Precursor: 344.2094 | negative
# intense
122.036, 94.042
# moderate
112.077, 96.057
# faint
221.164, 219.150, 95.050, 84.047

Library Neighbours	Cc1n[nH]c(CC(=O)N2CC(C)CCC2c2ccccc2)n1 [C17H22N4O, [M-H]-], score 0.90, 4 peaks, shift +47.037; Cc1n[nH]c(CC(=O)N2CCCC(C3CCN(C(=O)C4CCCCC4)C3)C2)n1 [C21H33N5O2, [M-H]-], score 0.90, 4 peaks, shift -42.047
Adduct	[M-H]-
Formula	C18H27N5O2
Smiles	Cc1n[nH]c(CC(=O)N2CC3CCC(NC(=O)C4CCCC4)C3C2)n1
Name	N-{2-[2-(3-methyl-1H-1,2,4-triazol-5-yl)acetyl]-octahydrocyclopenta[c]pyrrol-4-yl}cyclopentanecarboxamide
Instrument	Bruker timsTOF Pro 2
Collision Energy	60 eV
Ccs	182.6
